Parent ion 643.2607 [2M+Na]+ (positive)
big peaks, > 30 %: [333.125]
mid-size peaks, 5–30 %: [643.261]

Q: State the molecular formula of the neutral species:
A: C13H16F2N6O
Q: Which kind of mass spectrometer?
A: Bruker timsTOF Pro 2
Q: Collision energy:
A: 20 eV
Q: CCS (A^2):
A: 238.5
